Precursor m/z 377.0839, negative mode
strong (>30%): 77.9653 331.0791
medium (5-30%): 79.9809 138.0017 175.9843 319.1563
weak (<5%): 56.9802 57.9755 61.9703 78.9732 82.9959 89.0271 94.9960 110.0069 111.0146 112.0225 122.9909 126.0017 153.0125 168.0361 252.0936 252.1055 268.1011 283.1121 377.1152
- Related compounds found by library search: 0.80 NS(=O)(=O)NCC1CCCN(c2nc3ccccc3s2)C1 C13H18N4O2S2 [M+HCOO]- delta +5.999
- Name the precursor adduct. [M+HCOO]-
- Calculate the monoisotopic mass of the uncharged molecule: 332.0864
- Formula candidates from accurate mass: C13H20N2O4S2 (-2.3 ppm), C21H13FO3 (+2.5 ppm), C11H14F2N6O2S (-3.0 ppm), C13H17F5O2S (-3.7 ppm); 43 CHNOPSFCl formulas within 5 ppm
- Which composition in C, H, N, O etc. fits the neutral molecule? C13H20N2O4S2
- For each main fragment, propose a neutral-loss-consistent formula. 331.0791 C13H19N2O4S2-, 175.9843 C5H6NO2S2-, 79.9809 H2NO2S-, 77.9653 NO2S-
- Which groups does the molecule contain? amide, sulfonamide, thiophene
- What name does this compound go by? N,3-dimethyl-N-[(oxan-3-yl)methyl]-5-sulfamoylthiophene-2-carboxamide
- Candidate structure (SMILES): Cc1cc(S(N)(=O)=O)sc1C(=O)N(C)CC1CCCOC1
- MS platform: Orbitrap ID-X, MSn scans merged into one pseudo-MS2
- Energy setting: merged NCE 15/20/40/60
